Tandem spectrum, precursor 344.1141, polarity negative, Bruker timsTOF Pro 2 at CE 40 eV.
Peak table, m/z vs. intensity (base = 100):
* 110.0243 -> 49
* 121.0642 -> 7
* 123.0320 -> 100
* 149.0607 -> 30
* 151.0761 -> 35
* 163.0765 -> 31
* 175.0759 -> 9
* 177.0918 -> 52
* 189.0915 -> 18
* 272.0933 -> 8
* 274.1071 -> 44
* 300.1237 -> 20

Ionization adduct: [M-H]-. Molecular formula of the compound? C18H19NO6. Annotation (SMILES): CC(C)(CNC(=O)c1ccc(C(=O)O)o1)c1ccc2c(c1)OCCO2.
